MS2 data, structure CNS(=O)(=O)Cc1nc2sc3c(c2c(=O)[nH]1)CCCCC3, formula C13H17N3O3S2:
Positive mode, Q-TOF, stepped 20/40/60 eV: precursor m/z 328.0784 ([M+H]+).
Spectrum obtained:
| m/z | rel. int. |
|---|---|
| 147.0273 | 7 |
| 179.0281 | 7 |
| 191.0645 | 10 |
| 192.0481 | 5 |
| 206.0633 | 5 |
| 216.0483 | 12 |
| 233.0753 | 100 |
| 328.0789 | 36 |
